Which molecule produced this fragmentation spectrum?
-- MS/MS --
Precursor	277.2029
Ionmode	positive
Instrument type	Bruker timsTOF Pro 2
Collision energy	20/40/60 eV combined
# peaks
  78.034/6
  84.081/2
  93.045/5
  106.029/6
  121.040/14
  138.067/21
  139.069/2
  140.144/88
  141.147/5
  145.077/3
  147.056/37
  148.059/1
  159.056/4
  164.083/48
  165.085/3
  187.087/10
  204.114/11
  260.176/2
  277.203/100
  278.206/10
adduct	[M+H]+
precursor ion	C15H25N4O+
formula	C15H24N4O
smiles	CC1(C)CC(Nc2ncccc2C(N)=O)CC(C)(C)N1
